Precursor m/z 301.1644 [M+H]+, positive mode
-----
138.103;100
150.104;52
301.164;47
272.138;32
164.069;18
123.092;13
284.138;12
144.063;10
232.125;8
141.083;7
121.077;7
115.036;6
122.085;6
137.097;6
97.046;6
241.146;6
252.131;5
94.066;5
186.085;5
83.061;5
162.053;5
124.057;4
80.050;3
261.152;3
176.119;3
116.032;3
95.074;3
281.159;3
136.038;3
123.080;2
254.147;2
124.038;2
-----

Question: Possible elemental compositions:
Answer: C9H17FN10O (+0.1 ppm), C13H26F2O3S (+0.2 ppm), C14H19F3N4 (+3.1 ppm), C16H25FO2S (+4.0 ppm), C13H23F3O4 (+7.6 ppm); 27 CHNOPSFCl formulas within 10 ppm
Question: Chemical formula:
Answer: C14H19F3N4
Question: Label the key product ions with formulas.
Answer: 272.138 C13H17F3N3+, 150.104 C8H12N3+, 138.103 C7H12N3+
Question: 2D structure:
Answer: CCc1nc(C)cc(NCC23CNCC2(C(F)(F)F)C3)n1
Question: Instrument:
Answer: Bruker timsTOF Pro 2
Question: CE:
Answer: 40 eV
Question: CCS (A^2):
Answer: 169.8
